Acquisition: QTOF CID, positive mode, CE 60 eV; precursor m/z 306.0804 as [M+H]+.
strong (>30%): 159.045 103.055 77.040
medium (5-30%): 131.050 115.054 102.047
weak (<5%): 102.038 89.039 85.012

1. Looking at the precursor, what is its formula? C15H16NO4S+
2. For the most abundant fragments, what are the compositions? 159.045 C10H7O2+; 131.050 C9H7O+; 115.054 C9H7+; 103.055 C8H7+; 102.047 C8H6+; 77.040 C6H5+
3. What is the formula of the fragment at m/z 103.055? C8H7+
4. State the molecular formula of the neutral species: C15H15NO4S
5. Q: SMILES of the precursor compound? o1c(C(=O)NC2(C(=O)O)CCSC2)c(C)c2ccccc12
